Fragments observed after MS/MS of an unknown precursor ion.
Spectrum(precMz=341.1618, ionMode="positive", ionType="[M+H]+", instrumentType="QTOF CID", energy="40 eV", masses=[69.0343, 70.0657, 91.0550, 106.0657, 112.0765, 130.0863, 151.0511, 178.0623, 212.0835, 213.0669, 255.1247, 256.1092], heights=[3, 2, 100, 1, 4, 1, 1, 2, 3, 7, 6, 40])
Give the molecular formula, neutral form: C18H20N4O3
Substructure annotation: amide, lactam, benzene ring
Molecular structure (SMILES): CC1CC(=O)NCCN1C(=O)c1ccc(=O)n(Cc2ccccc2)n1
Can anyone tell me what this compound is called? 1-(1-benzyl-6-oxo-1,6-dihydropyridazine-3-carbonyl)-7-methyl-1,4-diazepan-5-one
